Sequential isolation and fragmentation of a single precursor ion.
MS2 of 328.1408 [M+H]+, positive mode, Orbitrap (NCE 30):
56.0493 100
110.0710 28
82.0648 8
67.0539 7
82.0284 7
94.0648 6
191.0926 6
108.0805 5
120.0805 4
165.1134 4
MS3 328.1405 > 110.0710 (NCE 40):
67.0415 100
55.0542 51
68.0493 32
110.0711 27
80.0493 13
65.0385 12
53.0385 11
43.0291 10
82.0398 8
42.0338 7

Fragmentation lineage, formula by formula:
C16H18N5O3+ -(C11H10N2O3)-> C5H8N3+
Question: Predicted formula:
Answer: C16H17N5O3
Question: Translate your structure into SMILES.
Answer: C1CC1c1cn(C2CN(C(=O)Nc3ccc4c(c3)OCO4)C2)nn1
